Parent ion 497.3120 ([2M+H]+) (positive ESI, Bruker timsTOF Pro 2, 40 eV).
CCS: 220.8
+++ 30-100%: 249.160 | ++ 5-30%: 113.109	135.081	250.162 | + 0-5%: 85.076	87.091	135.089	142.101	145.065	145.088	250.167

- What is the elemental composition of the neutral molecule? C14H20N2O2
- how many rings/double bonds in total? 6
- Inferred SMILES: Cc1ccccc1OC(C)C(=O)N1CCNCC1
